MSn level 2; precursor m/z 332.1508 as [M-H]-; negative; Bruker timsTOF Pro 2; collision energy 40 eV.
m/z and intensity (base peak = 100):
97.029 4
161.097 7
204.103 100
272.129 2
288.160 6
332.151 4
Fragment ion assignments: 288.160 C17H22NO3-; 204.103 C12H14NO2-; 161.097 C11H13O-; 97.029 C5H5O2-. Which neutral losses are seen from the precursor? CO2 (carbon dioxide) to 288.160. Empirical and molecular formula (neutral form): C18H23NO5. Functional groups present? carboxylic acid; amide; benzene ring. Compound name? 2-{3-[4-(oxan-4-yl)benzamido]oxolan-3-yl}acetic acid. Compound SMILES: c1cc(C2CCOCC2)ccc1C(=O)NC1(CC(=O)O)CCOC1.
